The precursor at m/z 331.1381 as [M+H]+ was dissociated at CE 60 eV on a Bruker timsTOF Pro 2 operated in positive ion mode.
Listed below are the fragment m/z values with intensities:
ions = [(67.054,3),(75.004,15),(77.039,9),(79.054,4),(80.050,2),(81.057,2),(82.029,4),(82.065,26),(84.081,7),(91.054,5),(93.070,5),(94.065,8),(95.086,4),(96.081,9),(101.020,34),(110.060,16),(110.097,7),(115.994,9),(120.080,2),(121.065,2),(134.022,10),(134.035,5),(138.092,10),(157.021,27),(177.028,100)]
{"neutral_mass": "330.1304", "precursor_ion": "C14H18F3N4O2+", "fragments": "177.028 C6H4F3N2O+; 157.021 C6H3F2N2O+; 134.022 C5H3F3N+; 110.060 C6H8NO+; 82.065 C5H8N+", "diagnostic_ions": "84.081 = tetrahydropyridinium (piperidine type)", "formula": "C14H17F3N4O2", "rdbe": "7", "groups": "amide, lactam, pyrazole, trifluoromethyl", "smiles": "Cc1[nH]nc(C(F)(F)F)c1C(=O)NC1CCC(=O)NC12CCC2", "name": "5-methyl-N-{6-oxo-5-azaspiro[3.5]nonan-9-yl}-3-(trifluoromethyl)-1H-pyrazole-4-carboxamide"}
